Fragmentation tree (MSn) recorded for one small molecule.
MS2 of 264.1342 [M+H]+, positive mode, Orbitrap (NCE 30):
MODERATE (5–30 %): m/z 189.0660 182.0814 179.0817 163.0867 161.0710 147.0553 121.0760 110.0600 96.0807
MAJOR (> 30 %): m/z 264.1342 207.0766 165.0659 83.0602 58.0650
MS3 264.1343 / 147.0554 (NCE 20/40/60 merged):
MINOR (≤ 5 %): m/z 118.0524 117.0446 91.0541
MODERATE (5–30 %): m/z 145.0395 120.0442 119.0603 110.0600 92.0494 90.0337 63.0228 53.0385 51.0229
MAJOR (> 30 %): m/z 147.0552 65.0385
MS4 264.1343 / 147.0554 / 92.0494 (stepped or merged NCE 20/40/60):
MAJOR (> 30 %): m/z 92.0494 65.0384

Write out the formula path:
C13H18N3O3+, minus C5H11NO2 gives C8H7N2O+, minus C2HNO gives C6H6N+
What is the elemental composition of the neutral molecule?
C13H17N3O3
Compound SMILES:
C1CC1N1C(=O)CCC(C(=O)O)C1c1ccnn1C
Name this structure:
1-cyclopropyl-2-(1-methyl-1H-pyrazol-5-yl)-6-oxopiperidine-3-carboxylic acid
